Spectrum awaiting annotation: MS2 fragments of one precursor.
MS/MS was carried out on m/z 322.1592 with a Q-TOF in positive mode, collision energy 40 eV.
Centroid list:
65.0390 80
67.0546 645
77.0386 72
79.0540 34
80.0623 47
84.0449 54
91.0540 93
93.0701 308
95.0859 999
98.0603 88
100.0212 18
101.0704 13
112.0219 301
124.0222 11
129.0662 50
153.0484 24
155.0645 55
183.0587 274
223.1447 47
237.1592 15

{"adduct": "[M+H]+", "formula": "C16H23N3O2S", "smiles": "O=C(CN1CCOC(c2nccs2)C1)NC(C1CC1)C1CC1", "name": "N-(dicyclopropylmethyl)-2-[2-(1,3-thiazol-2-yl)morpholin-4-yl]acetamide"}
